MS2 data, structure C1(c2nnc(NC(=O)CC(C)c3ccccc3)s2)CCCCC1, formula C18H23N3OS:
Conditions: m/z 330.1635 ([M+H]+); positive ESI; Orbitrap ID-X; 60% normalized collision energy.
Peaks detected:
ABUNDANT: [184.090; 105.070]
LESS ABUNDANT: [181.065; 142.068; 75.001]
LOW ABUNDANCE: [161.071; 102.012; 70.065]
